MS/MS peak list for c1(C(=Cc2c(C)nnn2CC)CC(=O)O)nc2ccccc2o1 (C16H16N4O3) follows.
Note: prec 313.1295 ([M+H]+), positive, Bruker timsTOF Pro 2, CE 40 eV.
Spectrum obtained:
S (over 30%): 211.087, 196.077, 197.073, 170.066, 172.077, 159.068, 198.082, 94.066, 158.061 [C10H8NO+], 186.092, 168.081, 171.068
